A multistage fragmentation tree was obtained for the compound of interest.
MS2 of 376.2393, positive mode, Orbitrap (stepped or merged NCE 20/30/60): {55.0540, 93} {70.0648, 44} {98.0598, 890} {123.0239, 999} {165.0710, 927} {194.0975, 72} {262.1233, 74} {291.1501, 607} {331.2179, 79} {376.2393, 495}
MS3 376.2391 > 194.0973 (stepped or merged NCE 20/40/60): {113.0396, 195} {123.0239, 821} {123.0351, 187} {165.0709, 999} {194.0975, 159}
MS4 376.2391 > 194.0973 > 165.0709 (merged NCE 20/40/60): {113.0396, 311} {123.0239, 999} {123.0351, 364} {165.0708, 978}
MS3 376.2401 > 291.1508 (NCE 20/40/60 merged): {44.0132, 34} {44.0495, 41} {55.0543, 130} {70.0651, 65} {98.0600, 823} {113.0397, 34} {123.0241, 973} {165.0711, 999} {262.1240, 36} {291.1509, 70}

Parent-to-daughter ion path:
C21H31FN3O2+ -(C10H18N2O)-> C11H13FNO+ -(CH3N)-> C10H10FO+
C21H31FN3O2+ -(C5H11N)-> C16H20FN2O2+
Question: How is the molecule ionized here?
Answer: [M+H]+
Question: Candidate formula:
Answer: C21H30FN3O2
Question: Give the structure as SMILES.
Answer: NC(=O)C1(N2CCCCC2)CCN(CCCC(=O)c2ccc(F)cc2)CC1
Question: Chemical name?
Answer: Pipamperone
